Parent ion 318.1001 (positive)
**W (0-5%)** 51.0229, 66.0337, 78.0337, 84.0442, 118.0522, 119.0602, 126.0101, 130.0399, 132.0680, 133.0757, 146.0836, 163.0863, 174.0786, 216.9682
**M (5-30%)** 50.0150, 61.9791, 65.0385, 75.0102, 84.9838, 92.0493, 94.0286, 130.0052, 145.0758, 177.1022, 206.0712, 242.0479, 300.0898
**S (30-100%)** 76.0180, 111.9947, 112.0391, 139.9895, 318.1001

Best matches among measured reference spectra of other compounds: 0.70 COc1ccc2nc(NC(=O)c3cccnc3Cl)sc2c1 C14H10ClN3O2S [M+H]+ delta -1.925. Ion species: [M+H]+. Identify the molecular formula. C16H16ClN3O2. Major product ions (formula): 139.9895 C6H3ClNO+; 111.9947 C5H3ClN+; 76.0180 C5H2N+. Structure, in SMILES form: O=C(Nc1ccccc1N1CCOCC1)c1cccnc1Cl. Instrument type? Orbitrap ID-X, MSn scans merged into one pseudo-MS2. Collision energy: stepped or merged NCE 20/40/45/60.
